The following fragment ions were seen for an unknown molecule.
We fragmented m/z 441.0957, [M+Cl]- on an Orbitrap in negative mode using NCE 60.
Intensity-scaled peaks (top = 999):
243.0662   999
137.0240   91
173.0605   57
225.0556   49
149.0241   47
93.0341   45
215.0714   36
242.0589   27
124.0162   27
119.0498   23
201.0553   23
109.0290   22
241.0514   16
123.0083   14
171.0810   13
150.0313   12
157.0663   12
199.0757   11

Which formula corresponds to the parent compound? C20H22O9. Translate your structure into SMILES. OCC1OC(Oc2c(O)cc(O)cc2C=Cc2ccc(O)cc2)C(O)C(O)C1O.
